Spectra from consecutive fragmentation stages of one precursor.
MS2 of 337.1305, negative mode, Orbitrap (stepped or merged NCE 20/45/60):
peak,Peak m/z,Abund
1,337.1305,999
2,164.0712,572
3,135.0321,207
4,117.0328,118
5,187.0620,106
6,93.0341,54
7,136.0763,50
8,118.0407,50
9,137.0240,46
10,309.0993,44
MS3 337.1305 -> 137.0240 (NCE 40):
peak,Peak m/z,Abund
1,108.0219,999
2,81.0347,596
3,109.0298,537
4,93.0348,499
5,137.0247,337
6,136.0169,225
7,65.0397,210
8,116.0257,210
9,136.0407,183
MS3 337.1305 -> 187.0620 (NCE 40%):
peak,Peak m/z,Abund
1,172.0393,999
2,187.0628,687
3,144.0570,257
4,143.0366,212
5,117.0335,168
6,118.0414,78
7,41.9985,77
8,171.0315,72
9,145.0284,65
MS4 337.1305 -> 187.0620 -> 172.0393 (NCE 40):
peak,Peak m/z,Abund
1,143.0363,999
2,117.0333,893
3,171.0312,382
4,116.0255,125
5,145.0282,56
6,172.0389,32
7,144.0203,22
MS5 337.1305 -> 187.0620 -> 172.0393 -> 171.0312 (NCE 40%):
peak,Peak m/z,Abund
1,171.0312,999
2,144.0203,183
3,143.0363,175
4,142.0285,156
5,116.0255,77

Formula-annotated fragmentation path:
C18H17N4O3- -(C9H10O2)-> C9H7N4O- -(CH3)-> C8H4N4O- -(H)-> C8H3N4O-
1. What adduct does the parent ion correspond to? [M-H]-
2. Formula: C18H18N4O3
3. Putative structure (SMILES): CCN(Cc1ccc2c(c1)OCCO2)C(=O)c1cnc2nc[nH]c2c1
